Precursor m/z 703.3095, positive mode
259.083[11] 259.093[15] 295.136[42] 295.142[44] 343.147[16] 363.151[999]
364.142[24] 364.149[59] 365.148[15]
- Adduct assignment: [2M+Na]+
- Neutral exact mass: 340.1598
- Which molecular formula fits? C17H22F2N2O3
- Elemental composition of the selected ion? C34H44F4N4NaO6+
- Major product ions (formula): 295.142 C16H20N2NaO2+
- Ring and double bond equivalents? 7
- Present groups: amide, pyridine, pyrrolidine
- SMILES: O=C(c1ccnc(OC2CCCCC2)c1)N1CCC(OC(F)F)C1
- Which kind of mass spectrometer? Bruker timsTOF Pro 2
- Which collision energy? 40 eV
- CCS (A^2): 274.2
